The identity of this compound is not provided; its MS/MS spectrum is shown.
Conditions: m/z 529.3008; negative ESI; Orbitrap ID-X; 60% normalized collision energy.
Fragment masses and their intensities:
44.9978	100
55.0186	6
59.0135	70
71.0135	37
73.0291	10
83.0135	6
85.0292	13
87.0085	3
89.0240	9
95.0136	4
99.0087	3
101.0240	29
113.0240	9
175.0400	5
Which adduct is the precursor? [M+HCOO]-. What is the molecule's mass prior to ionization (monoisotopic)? 484.3036. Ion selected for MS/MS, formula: C27H45O10-. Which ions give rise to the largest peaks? 71.0135 C3H3O2-; 59.0135 C2H3O2-; 44.9978 CHO2-. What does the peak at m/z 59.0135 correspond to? C2H3O2-. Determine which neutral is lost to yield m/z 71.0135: C24H42O8. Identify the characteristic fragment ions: 113.0240 = hexuronic-acid or hexose ring fragment, 59.0135 = acetate or sugar cross-ring ion. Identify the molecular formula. C26H44O8. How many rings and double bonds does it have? 5. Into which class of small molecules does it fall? Lipids and lipid-like molecules > Prenol lipids > Terpene glycosides. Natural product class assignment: Terpenoids > Diterpenoids. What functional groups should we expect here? alcohol; glycoside. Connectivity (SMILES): C=C1C(OC2OC(CO)C(O)C(O)C2O)CC2C(C)(C)C(O)CCC2(C)C1CCC(C)=CCO. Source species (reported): Acanthospermum hispidum.
